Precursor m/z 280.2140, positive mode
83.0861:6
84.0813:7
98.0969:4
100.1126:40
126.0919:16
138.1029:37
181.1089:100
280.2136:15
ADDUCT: [M+H]+
NEUTRAL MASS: 279.2059
FORMULA: C14H25N5O
DIAGNOSTIC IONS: 84.0813 = tetrahydropyridinium (piperidine type)
RDBE: 5
SMILES: CC1CCCN(C(=O)NCc2n[nH]c(C(C)(C)C)n2)C1
INSTRUMENT: Bruker timsTOF Pro 2
COLLISION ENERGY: stepped 20/40/60 eV
CCS: 172.3
